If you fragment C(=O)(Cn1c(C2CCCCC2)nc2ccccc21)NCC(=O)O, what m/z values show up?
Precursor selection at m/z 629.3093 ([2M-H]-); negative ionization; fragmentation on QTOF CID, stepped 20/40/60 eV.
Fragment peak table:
{"data": [[198.117, 5], [199.124, 5], [213.140, 14], [239.120, 5], [270.162, 5], [314.152, 100]]}
CCS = 250.3
